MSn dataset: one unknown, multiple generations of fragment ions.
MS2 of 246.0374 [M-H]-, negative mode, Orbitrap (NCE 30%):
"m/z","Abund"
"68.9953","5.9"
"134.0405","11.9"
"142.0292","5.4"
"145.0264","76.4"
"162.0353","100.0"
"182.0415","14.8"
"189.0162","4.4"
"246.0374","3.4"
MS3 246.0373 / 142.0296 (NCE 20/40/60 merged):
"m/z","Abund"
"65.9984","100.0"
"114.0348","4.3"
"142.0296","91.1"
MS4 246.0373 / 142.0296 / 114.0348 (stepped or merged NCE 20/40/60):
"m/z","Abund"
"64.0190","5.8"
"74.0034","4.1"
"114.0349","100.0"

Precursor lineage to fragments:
C10H7F3NO3-, minus CH3F3O2 gives C9H4NO-, minus CO gives C8H4N-
formula	C10H8F3NO3
name	2-{[2-(trifluoromethyl)phenyl]formamido}acetic acid
smiles	O=C(O)CNC(=O)c1ccccc1C(F)(F)F
